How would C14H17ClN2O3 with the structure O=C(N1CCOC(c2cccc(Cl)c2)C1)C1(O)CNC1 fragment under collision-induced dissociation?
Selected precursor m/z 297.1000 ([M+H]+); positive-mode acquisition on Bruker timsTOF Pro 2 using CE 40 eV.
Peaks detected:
72.0446(23%)
84.0450(22%)
114.0548(19%)
117.0588(18%)
119.0736(20%)
125.0163(20%)
130.0650(29%)
139.0320(23%)
145.0884(22%)
180.0571(32%)
198.0683(100%)
Ion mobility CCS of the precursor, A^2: 138.3
